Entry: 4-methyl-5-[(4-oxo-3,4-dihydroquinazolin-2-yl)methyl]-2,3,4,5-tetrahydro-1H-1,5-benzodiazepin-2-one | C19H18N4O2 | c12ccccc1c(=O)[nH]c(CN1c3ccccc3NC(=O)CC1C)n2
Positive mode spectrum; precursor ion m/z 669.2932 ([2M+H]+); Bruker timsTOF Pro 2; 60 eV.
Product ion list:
108.0680 10
121.0759 8
147.0909 12
171.0896 6
189.1008 8
267.1251 17
317.1390 100
335.1485 14
